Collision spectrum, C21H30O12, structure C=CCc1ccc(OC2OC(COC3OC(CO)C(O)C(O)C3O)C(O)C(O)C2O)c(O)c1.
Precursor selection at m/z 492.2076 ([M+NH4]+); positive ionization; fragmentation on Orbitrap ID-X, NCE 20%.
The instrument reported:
mz = 85.028, relInt = 44
mz = 91.039, relInt = 3
mz = 97.028, relInt = 8
mz = 127.039, relInt = 26
mz = 145.049, relInt = 100
mz = 151.075, relInt = 49
mz = 163.060, relInt = 37
mz = 325.113, relInt = 6
